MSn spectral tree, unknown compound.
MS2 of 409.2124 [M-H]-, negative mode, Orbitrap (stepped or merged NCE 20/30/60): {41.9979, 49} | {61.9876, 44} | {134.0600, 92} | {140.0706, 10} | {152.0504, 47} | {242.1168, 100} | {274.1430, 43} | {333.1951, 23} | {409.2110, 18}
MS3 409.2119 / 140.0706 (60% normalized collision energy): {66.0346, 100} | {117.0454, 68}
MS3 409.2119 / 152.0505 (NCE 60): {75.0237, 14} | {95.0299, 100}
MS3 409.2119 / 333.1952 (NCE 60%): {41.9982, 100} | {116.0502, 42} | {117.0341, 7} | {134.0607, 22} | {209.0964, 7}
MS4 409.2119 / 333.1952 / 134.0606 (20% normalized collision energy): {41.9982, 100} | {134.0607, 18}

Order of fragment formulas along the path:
C24H29N2O4-, minus C13H23NO4 gives C11H6N-
C24H29N2O4-, minus C2H4O3 gives C22H25N2O-, minus C14H17N gives C8H8NO-
Formula: C24H30N2O4
Smiles: COC(=O)C(CC(C)C)NC(=O)C(Cc1ccccc1)NC(=O)c1ccc(C)cc1
